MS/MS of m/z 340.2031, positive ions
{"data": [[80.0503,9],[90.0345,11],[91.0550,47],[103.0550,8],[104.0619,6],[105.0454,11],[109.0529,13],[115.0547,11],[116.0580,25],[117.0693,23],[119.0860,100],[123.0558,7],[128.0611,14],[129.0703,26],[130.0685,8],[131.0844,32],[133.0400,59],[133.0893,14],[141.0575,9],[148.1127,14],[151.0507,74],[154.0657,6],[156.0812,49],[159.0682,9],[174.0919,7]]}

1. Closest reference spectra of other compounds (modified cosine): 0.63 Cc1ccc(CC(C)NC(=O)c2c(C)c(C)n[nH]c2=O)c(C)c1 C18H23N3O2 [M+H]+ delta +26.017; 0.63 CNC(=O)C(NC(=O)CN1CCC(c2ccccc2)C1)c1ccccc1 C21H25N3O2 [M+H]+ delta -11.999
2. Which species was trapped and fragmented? [M+H]+
3. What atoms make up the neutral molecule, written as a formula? C20H25N3O2
4. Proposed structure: Cc1ccc2c(c1)CCN(C(=O)NCc1ccnc(OC(C)C)c1)C2
5. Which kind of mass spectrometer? Bruker timsTOF Pro 2
6. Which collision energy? 60 eV
7. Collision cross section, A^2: 186.2
